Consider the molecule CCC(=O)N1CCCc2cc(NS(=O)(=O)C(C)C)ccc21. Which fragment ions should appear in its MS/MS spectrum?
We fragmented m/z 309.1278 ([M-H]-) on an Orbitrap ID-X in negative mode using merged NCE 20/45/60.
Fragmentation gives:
s >30%: m/z 202.110, 203.118, 309.127
m 5-30%: m/z 173.071
w <5%: m/z 130.066, 201.103
